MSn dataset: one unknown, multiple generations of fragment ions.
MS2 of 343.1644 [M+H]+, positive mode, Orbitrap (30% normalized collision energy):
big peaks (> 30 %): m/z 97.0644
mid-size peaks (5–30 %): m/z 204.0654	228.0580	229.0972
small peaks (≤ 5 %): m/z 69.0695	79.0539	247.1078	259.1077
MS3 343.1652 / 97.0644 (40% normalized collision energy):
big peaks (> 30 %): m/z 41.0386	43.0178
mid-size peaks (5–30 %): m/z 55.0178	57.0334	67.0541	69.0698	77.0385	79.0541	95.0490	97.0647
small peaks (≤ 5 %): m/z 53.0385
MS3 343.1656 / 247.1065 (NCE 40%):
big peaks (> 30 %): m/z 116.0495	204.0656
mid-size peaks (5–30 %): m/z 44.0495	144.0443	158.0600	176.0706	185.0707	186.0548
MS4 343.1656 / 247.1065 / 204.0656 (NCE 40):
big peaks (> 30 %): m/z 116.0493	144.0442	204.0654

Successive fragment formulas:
C19H23N2O4+, minus C13H14N2O3 gives C6H9O+
C19H23N2O4+, minus C6H8O gives C13H15N2O3+, minus C2H5N gives C11H10NO3+
{"formula": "C19H22N2O4", "smiles": "Cc1oc(-c2ccccc2)nc1C(=O)N1CCOC2(CCCOC2)C1", "name": "4-(5-methyl-2-phenyl-1,3-oxazole-4-carbonyl)-1,8-dioxa-4-azaspiro[5.5]undecane"}
